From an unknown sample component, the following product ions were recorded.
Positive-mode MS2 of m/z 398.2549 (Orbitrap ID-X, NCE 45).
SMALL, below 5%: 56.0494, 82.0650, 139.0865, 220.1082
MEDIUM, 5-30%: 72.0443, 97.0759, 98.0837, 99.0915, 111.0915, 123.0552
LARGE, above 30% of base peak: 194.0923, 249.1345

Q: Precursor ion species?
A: [M+H]+
Q: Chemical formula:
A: C22H31N5O2
Q: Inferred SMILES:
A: C(CCC)N(C(=O)Cn1nc(C(=O)N2CCN(C)CC2)cc1C)c1ccccc1
